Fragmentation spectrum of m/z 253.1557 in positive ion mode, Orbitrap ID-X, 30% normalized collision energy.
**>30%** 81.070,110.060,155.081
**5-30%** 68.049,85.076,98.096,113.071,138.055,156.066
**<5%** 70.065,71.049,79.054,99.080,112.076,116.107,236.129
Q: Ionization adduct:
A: [M+H]+
Q: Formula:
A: C13H20N2O3
Q: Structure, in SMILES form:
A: Cc1noc(C)c1CC(=O)NC1(CO)CCCC1
